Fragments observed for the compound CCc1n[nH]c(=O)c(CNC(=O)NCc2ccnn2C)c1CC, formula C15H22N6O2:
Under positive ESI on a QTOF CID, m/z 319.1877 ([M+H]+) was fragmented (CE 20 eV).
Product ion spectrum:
mz,intensity
95.0607,16
112.0877,48
165.1031,70
182.1297,100
208.1085,88
276.1803,3
319.1875,6
Ion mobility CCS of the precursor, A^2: 173.3
